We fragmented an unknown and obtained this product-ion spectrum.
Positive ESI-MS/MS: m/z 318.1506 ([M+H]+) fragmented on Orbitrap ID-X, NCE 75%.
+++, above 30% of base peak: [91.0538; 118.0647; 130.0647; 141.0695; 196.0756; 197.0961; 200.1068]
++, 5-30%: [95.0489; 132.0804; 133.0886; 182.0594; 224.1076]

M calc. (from [M+H]+): 318.1506 - 1.0073 = 317.1433 Da
5 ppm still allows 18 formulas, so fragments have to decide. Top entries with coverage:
C18H20FNO3 +1.9 ppm, 100%
C13H24ClN5S -2.4 ppm, 64%
C14H19N7S +3.3 ppm, 63%
C13H21ClFN5O +4.6 ppm, 74%
Best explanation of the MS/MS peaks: C18H20FNO3 (+1.9 ppm, RDBE 9).
Interpretation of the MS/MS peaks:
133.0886 C9H11N+, loss of C9H10FO3
132.0804 C9H10N+, loss of C9H11FO3
130.0647 C9H8N+, loss of C9H13FO3
118.0647 C8H8N+, loss of C10H13FO3
95.0489 C6H7O+, loss of C12H14FNO2
91.0538 C7H7+, loss of C11H14FNO3
Annotation: Cc1cc(C)cc(OCC(=O)NCCOc2ccc(F)cc2)c1, C18H20FNO3
